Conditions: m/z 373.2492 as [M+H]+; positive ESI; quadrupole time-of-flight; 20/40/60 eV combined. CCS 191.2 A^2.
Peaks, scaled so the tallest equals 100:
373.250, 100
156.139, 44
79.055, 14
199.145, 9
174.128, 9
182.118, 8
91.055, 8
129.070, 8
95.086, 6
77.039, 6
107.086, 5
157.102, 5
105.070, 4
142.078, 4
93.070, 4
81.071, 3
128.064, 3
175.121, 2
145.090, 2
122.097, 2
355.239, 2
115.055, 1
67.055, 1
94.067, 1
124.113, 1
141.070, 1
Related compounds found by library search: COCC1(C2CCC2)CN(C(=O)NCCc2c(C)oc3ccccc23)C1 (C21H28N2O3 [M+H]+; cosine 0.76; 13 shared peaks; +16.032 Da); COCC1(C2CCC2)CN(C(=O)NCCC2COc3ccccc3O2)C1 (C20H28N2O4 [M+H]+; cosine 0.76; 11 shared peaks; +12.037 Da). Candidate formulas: C17H35F3N2OS (-0.8 ppm), C22H32N2O3 (+1.7 ppm), C20H37O4P (-2.7 ppm), C22H32F4 (-5.6 ppm), C15H29FN8O2 (+5.8 ppm); 30 CHNOPSFCl formulas within 10 ppm. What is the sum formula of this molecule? C22H32N2O3. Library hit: 3-cyclobutyl-N-[(1-ethyl-3,4-dihydro-1H-2-benzopyran-1-yl)methyl]-3-(methoxymethyl)azetidine-1-carboxamide. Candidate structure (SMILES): CCC1(CNC(=O)N2CC(COC)(C3CCC3)C2)OCCc2ccccc21.
